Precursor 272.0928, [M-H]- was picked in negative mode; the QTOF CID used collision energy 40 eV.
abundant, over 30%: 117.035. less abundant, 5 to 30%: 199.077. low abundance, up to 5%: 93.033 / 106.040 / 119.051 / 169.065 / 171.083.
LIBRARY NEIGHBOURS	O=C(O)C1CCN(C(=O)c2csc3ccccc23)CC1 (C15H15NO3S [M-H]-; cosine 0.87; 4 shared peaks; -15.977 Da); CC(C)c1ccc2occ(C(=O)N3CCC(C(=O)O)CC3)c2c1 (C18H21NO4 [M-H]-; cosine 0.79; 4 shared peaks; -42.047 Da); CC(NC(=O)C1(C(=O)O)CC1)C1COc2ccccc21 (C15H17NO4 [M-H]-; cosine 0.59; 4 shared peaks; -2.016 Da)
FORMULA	C15H15NO4
FRAGMENTS	199.077 C13H11O2-; 117.035 C8H5O-
SMILES	O=C(O)C1CCN(C(=O)c2coc3ccccc23)CC1
